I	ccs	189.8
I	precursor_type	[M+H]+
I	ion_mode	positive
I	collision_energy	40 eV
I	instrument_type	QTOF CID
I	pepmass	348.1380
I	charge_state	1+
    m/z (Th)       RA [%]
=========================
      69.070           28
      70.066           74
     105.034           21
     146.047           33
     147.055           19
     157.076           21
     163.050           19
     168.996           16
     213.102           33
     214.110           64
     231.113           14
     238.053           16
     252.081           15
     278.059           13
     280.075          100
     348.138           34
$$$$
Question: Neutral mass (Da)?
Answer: 347.1304
Question: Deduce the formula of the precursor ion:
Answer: C17H22N3O3S+
Question: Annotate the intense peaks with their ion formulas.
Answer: 280.075 C12H14N3O3S+; 214.110 C13H14N2O+; 213.102 C13H13N2O+; 146.047 C8H6N2O+; 70.066 C4H8N+
Question: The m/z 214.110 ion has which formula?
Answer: C13H14N2O+
Question: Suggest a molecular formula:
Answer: C17H21N3O3S
Question: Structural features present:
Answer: sulfonamide, benzene ring, pyrrolidine
Question: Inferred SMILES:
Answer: C=CC(C)(C)c1nnc(-c2cccc(S(=O)(=O)N3CCCC3)c2)o1
